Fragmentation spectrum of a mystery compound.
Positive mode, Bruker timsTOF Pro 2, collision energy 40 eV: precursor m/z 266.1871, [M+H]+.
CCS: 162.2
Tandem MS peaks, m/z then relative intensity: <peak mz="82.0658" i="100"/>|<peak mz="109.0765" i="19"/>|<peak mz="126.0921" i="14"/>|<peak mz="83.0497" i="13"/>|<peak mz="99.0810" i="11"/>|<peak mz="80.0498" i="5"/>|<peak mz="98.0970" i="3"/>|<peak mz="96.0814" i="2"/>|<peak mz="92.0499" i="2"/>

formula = C14H23N3O2
smiles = COC1(c2noc(CC3CCNCC3)n2)CCCC1
